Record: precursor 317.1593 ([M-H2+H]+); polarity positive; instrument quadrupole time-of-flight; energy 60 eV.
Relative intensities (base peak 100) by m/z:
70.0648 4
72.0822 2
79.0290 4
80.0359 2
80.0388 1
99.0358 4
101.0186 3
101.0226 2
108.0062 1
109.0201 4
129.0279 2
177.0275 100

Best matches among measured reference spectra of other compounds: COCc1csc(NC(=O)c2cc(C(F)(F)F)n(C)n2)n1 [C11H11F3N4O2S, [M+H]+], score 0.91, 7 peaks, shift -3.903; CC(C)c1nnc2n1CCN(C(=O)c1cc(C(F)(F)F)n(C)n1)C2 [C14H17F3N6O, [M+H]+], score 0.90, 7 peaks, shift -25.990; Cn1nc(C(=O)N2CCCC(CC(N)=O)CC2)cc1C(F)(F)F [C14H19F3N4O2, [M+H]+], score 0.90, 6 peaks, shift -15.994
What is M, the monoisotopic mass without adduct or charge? 318.1667
Candidate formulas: C15H26O7 (-0.6 ppm), C14H21F3N4O (+2.9 ppm), C17H20F2N4 (+6.5 ppm), C9H22N10OS (-6.9 ppm), C13H25F3O5 (+7.1 ppm); 27 CHNOPSFCl formulas within 10 ppm
Give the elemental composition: C14H21F3N4O
Determine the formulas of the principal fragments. 177.0275 C6H4F3N2O+; 109.0201 C5H2FN2+; 79.0290 C4H3N2+; 70.0648 C4H8N+
Are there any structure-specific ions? 70.0648 = pyrrolinium (proline/pyrrolidine immonium)
Proposed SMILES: Cn1nc(C(F)(F)F)cc1C(=O)NCC(C)(C)N1CCCC1
